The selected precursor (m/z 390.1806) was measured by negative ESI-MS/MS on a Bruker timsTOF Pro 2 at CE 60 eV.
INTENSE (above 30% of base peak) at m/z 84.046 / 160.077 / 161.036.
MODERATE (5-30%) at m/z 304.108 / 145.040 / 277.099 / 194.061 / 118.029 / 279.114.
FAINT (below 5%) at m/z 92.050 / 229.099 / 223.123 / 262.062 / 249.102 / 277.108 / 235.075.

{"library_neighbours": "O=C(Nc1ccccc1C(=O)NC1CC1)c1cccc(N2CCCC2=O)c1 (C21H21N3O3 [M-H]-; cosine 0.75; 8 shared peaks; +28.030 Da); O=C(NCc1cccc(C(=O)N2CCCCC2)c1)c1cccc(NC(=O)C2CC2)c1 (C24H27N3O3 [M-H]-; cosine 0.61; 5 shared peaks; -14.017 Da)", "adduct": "[M-H]-", "neutral_mass": "391.1896", "formula": "C23H25N3O3", "smiles": "O=C(Nc1ccccc1C(=O)NC1CCCC1)c1cccc(N2CCCC2=O)c1"}
